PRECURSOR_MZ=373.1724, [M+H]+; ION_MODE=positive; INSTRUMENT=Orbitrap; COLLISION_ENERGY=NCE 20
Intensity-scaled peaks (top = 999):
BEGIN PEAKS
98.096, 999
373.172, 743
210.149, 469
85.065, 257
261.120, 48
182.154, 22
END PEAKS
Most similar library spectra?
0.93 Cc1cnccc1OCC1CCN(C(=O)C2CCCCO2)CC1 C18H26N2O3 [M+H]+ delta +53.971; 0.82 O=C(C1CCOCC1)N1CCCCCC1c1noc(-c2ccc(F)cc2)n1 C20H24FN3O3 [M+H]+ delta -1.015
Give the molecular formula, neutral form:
C18H23F3N2O3
What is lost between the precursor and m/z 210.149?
C6H4F3NO
SMILES:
O=C(C1CCCCO1)N1CCC(COc2cccc(C(F)(F)F)n2)CC1
